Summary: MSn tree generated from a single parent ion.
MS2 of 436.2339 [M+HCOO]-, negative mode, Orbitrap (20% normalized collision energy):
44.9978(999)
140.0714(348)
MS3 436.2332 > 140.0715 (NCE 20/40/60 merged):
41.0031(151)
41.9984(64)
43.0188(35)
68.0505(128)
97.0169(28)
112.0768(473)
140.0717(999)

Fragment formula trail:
C23H34NO7- -(C16H24O5)-> C7H10NO2-
1. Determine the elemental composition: C22H33NO5
2. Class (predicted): Organoheterocyclic compounds > Naphthofurans
3. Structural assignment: CC(=O)NC(C(=O)OC1CCC(C)(C)C2CCC3=C(COC3=O)C12C)C(C)C
4. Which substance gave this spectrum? Purpuride
5. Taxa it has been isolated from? Penicillium purpurogenum
